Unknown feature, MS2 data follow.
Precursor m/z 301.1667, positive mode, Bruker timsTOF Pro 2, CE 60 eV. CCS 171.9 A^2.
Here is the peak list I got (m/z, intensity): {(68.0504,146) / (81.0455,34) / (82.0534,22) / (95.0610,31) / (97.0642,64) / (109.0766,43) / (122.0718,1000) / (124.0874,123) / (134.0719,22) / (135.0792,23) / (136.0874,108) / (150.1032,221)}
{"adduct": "[M+H]+", "neutral_mass": "300.1586", "precursor_ion": "C16H21N4O2+", "fragments": "150.1032 C8H12N3+; 136.0874 C7H10N3+; 124.0874 C6H10N3+; 122.0718 C6H8N3+; 81.0455 C4H5N2+", "formula": "C16H20N4O2", "groups": "amide; benzene ring", "smiles": "CC(=O)Nc1ccccc1OCc1nnc(C2CCC2)n1C", "name": "N-{2-[(5-cyclobutyl-4-methyl-4H-1,2,4-triazol-3-yl)methoxy]phenyl}acetamide"}
